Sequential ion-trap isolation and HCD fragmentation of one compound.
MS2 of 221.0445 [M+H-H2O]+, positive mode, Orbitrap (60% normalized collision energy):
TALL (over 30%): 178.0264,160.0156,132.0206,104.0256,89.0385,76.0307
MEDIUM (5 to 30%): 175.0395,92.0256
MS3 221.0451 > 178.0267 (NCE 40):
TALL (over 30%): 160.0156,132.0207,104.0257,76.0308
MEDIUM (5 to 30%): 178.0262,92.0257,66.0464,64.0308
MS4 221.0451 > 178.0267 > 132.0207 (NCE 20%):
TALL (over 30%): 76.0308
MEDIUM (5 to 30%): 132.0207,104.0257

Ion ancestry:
C11H9O5+ -(C2H3O)-> C9H6O4+ -(CH2O2)-> C8H4O2+
Question: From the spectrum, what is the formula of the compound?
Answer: C11H10O6
Question: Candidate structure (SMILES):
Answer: COc1cc2c(c(O)c1C(=O)O)C(=O)OCC2
Question: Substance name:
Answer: 8-Hydroxy-6-methoxy-1-oxo-3,4-dihydroisochromene-7-carboxylic acid
